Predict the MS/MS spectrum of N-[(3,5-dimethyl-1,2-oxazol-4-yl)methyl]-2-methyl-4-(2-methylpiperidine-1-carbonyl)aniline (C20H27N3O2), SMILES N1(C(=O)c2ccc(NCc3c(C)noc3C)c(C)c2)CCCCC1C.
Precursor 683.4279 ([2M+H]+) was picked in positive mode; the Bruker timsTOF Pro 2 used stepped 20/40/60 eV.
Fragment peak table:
126.0914	3	C7H12NO+
134.0604	4	C8H8NO+
243.1132	38	C14H15N2O2+
342.2176	100	C20H28N3O2+
Collision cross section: 261.6
